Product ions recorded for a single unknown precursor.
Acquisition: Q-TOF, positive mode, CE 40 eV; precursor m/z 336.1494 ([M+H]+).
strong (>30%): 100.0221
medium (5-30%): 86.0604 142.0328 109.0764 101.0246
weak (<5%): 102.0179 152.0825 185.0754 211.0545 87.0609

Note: [M+H]+ assumed; M = 336.1494 - 1.0073 = 335.1421 Da.
The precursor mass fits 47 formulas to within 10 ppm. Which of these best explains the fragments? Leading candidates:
C15H21N5O2S +1.6 ppm, 99%
C12H22FN5O3S -1.8 ppm, 100%
C13H26N3O3PS -3.4 ppm, 99%
C12H19F2N5O4 +4.8 ppm, 98%
C17H19F2N3O2 -7.2 ppm, 95%
Explained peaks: C15H21N5O2S ties C12H22FN5O3S. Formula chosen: C15H21N5O2S (+1.6 ppm, RDBE 8).
Subformula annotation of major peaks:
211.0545 C9H11N2O2S+, loss of C6H11N3
185.0754 C8H13N2OS+, loss of C7H9N3O
152.0825 C7H10N3O+, loss of C8H12N2OS
142.0328 C6H8NOS+, loss of C9H14N4O
109.0764 C6H9N2+, loss of C9H13N3O2S
100.0221 C4H6NS+, loss of C11H16N4O2
86.0604 C4H8NO+, loss of C11H14N4OS
Suggested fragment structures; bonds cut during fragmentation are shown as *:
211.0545 *C(=O)N1CCOCC1c1nc(C)cs1
185.0754 *N1CCOCC1c1nc(C)cs1
152.0825 *C(=O)NCCc1ccnn1C
142.0328 *OCC(*)c1nc(C)cs1
The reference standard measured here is 3-(4-methyl-1,3-thiazol-2-yl)-N-[2-(1-methyl-1H-pyrazol-5-yl)ethyl]morpholine-4-carboxamide, C15H21N5O2S, n1ccc(CCNC(=O)N2CCOCC2c2nc(C)cs2)n1C.
